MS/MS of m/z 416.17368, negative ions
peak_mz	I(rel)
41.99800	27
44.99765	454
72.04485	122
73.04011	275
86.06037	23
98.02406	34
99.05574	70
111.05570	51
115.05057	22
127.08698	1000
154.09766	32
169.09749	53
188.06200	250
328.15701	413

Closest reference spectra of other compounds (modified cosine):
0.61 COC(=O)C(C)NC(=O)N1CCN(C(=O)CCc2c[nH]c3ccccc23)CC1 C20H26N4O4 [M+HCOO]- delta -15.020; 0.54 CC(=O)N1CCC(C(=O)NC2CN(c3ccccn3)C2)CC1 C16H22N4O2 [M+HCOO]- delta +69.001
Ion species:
[M+HCOO]-
What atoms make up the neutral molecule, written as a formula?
C19H22FN5O2
Any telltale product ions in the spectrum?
41.99800 = cyanate
What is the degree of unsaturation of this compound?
11
Structural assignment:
CC(=O)NCC(=O)NC1CCN(c2ccc(-c3cccc(F)c3)nn2)CC1
Instrument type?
Orbitrap ID-X
Energy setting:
NCE 60
